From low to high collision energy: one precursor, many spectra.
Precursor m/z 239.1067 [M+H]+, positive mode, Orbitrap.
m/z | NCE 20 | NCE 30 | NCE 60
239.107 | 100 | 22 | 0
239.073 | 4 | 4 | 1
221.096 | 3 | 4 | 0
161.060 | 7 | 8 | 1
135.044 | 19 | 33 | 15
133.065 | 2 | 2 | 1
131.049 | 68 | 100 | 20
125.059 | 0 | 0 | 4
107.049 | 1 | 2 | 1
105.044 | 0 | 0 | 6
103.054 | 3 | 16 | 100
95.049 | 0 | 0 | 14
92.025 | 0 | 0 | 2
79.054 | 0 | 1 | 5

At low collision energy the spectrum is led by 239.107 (C16H15O2+); at high energy, 103.054 (C8H7+) takes over.
Question: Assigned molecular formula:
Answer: C16H14O2
Question: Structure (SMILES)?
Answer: COc1ccc(C(=O)C=Cc2ccccc2)cc1
Question: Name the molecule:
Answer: 4'-Methoxychalcone
